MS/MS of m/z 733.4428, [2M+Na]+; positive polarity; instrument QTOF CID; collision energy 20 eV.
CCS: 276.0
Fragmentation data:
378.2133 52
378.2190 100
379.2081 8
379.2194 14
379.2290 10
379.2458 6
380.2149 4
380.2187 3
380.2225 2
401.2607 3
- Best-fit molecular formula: C21H29N3O2
- Precursor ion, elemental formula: C42H58N6NaO4+
